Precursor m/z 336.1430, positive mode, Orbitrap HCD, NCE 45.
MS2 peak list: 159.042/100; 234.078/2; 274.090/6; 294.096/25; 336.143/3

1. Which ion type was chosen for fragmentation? [M+H]+
2. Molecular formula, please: C16H16F3N5
3. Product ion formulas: 294.096 C13H11F3N5+; 274.090 C13H10F2N5+; 159.042 C8H6F3+
4. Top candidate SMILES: CC(C)n1cnc2c(NCc3cccc(C(F)(F)F)c3)ncnc21
5. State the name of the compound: Longdaysin
